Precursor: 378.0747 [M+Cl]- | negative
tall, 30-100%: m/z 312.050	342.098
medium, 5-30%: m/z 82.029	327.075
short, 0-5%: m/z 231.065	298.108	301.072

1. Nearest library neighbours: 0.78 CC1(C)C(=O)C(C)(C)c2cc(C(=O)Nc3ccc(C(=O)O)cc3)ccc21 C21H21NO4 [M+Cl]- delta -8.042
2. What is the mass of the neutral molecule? 343.1056
3. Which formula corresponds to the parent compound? C18H17NO6
4. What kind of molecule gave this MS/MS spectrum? Benzenoids > Benzene and substituted derivatives
5. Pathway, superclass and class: Polyketides / Aromatic polyketides
6. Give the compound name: Usenamine A
7. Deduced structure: CC(=O)c1c(O)c(C)c(O)c2c1OC1=CC(=O)C(=C(C)N)C(=O)C12C
8. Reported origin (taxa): Dolichousnea longissima
9. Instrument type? Orbitrap ID-X, MSn scans merged into one pseudo-MS2
10. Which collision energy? NCE 15/20/40/60 merged
